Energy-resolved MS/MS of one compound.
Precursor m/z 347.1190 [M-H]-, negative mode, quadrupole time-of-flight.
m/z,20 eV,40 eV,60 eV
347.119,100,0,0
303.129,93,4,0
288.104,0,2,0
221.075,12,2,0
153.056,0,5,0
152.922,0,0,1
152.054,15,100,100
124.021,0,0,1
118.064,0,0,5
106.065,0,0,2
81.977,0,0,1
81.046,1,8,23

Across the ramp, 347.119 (C16H19N4O3S-) is the base peak at the low end and 152.054 (C8H10NS-) at the high end.
- Which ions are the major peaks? 303.129 C15H19N4OS-; 221.075 C11H13N2OS-; 152.054 C8H10NS-; 81.046 C4H5N2-
- What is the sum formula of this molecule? C16H20N4O3S
- Compound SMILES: CC(NC(=O)c1c(C(=O)O)cnn1C)c1nc2c(s1)CCCCC2
